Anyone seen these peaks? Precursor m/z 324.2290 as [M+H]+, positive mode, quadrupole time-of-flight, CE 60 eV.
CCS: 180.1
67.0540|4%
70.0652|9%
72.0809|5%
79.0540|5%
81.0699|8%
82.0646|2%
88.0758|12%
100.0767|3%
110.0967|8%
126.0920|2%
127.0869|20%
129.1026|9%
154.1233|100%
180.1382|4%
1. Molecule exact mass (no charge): 323.2209
2. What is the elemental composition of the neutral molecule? C17H29N3O3
3. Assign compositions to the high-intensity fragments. 154.1233 C9H16NO+, 127.0869 C6H11N2O+, 88.0758 C4H10NO+
4. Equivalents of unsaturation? 5
5. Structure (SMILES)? O1CCN(C2(CC(=O)N3CC(=O)N(C)C(C)C3)CCCC2)CC1
6. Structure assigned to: 1,6-dimethyl-4-{2-[1-(morpholin-4-yl)cyclopentyl]acetyl}piperazin-2-one
